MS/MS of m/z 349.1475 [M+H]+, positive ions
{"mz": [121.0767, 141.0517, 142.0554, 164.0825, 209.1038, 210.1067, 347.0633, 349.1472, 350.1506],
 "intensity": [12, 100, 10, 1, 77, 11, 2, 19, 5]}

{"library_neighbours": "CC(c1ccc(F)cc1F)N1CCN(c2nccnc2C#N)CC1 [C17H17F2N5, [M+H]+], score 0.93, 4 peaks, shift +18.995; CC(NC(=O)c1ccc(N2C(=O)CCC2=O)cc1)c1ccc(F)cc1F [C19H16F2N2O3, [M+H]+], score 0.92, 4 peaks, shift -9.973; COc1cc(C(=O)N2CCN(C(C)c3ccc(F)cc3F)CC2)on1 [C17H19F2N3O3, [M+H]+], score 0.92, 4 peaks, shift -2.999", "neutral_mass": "348.1398", "formula": "C17H18F2N4O2", "fragments": "209.1038 C9H13N4O2+, 141.0517 C8H7F2+", "smiles": "CC(NC(=O)C(=O)NC1CCc2[nH]ncc2C1)c1ccc(F)c(F)c1", "name": "N'-[1-(3,4-difluorophenyl)ethyl]-N-(4,5,6,7-tetrahydro-1H-indazol-5-yl)ethanediamide", "instrument": "Bruker timsTOF Pro 2", "collision_energy": "20 eV", "ccs": "178.8"}
